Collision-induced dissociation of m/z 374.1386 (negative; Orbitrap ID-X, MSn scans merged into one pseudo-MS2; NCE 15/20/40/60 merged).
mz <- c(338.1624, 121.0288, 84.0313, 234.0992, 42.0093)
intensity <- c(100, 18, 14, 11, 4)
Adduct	[M+Cl]-
Candidate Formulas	C14H26FNO7 (-0.4 ppm), C18H21N5O2 (-1.0 ppm), C12H27Cl2N7 (-3.8 ppm); 17 CHNOPSFCl formulas within 5 ppm
Formula	C18H21N5O2
Precursor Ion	C18H21ClN5O2-
Fragments	338.1624 C18H20N5O2-, 234.0992 C10H12N5O2-, 84.0313 CH2N5-
Neutral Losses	ClH (hydrogen chloride) to 338.1624
Smiles	CCOc1cccc(CNc2nn[nH]n2)c1OCc1ccc(C)cc1
